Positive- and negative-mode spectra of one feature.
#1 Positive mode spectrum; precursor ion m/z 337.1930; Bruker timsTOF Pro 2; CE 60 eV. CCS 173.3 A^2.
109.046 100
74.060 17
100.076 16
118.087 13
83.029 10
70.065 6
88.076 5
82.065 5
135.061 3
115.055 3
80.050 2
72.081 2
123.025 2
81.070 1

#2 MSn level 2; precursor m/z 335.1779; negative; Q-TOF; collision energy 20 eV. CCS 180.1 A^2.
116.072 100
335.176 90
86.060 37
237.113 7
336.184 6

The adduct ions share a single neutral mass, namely 336.1857 from 337.1930 as [M+H]+; 336.1852 from 335.1779 as [M-H]-.
Predicted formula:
C18H25FN2O3
Which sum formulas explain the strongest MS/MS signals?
from the [M+H]+ precursor, 118.087 C5H12NO2+; 109.046 C7H6F+; 100.076 C5H10NO+; 74.060 C3H8NO+; 70.065 C4H8N+
Annotation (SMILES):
c1(F)ccc(C2(CNC(=O)N3CCOC(CO)C3)CCCC2)cc1
